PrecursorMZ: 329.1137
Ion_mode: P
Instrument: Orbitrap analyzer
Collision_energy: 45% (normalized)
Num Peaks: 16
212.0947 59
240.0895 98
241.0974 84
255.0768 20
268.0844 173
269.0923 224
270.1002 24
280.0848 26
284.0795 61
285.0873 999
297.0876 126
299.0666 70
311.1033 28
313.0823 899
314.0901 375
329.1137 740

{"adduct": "[M+H]+", "neutral_mass": "328.1059", "formula": "C17H16N2O5", "neutral_losses": "CH3 (a methyl radical) to 314.0901", "groups": "carboxylic acid, methoxy, benzene ring, pyridine", "smiles": "COc1cc2nc(O)c3c(C)nc(C)c(C(=O)O)c3c2cc1OC"}
